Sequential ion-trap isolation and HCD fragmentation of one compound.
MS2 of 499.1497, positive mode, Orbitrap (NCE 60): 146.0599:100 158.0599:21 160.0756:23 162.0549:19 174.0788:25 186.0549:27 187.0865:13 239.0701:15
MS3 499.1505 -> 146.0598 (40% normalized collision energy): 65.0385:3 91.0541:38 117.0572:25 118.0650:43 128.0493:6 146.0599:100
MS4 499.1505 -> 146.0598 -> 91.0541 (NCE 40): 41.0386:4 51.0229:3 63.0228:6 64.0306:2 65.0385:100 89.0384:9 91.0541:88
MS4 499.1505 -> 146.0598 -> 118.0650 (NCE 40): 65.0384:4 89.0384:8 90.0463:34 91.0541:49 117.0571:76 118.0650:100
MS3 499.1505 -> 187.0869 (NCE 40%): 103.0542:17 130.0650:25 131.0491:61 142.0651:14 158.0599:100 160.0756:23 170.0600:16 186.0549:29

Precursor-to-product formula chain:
C28H23N2O7+ -(C19H15NO6)-> C9H8NO+ -(C2HNO)-> C7H7+
C28H23N2O7+ -(C19H15NO6)-> C9H8NO+ -(CO)-> C8H8N+
C28H23N2O7+ -(C17H12O6)-> C11H11N2O+
Adduct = [M+H]+
Formula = C28H22N2O7
Class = Neoflavonoids / Neoflavones
Smiles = O=C(COc1ccc2c(-c3ccccc3)cc(=O)oc2c1)NC(Cc1c[nH]c2ccc(O)cc12)C(=O)O
Name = EiM07-29406
